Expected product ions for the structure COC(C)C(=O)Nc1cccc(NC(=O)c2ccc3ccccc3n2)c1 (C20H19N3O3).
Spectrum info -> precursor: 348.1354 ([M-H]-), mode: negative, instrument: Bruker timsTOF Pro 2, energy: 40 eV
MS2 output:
{<133.0403, 24>;<159.0564, 8>;<187.0515, 100>;<219.0777, 69>;<234.1032, 3>;<262.0996, 10>;<316.1095, 13>;<348.1365, 7>}
